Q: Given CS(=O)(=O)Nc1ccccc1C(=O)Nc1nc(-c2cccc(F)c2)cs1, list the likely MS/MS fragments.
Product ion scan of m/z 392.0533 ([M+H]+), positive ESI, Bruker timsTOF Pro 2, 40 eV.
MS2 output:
92.0499|3 [C6H6N+];104.0497|4 [C7H6N+];105.0575|11;119.0368|14 [C7H5NO+];120.0448|41 [C7H6NO+];132.0447|7
133.0523|7;134.0606|12;149.0473|3;153.0173|4;195.0392|100 [C9H8FN2S+];197.0358|6
198.0223|38 [C8H8NO3S+];200.0203|3;280.0879|11
